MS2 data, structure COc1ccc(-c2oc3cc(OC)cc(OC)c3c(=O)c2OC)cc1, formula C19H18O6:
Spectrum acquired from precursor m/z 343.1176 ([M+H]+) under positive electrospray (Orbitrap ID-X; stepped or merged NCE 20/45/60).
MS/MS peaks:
211.0752 ... 9
239.0701 ... 9
254.0936 ... 8 C16H14O3+
267.0651 ... 7 C16H11O4+
282.0889 ... 58 C17H14O4+
310.0838 ... 13 C18H14O5+
327.0862 ... 12 C18H15O6+
343.1171 ... 100 C19H19O6+
